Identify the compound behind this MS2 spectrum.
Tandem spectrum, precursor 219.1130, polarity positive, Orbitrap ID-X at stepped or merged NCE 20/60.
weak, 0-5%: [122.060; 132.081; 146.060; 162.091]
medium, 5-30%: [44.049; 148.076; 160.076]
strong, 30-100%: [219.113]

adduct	[M+H]+
formula	C12H14N2O2
smiles	O=CN1CC2CC(C1)c1cccc(=O)n1C2
name	N-Formylcytisine
main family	Fabaceae
